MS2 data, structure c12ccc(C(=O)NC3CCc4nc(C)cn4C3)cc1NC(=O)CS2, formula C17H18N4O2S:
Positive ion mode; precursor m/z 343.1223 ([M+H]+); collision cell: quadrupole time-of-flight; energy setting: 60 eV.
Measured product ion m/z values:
95.0608/12%;
96.0686/20%;
120.0687/18%;
122.0064/100%;
133.0763/16%;
135.0923/36%;
164.0169/32%;
192.0120/35%
Ion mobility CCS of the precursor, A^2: 188.5
